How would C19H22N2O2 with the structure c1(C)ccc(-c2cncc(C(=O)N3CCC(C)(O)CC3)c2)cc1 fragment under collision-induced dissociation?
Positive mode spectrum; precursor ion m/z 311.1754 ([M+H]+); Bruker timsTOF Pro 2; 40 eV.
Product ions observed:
m/z  RelativeIntensity
114.0921  3
128.0629  5
143.0863  7
155.0741  9
168.0818  3
170.0971  17
198.0922  100
311.1767  15
Ion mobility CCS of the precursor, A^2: 185.5
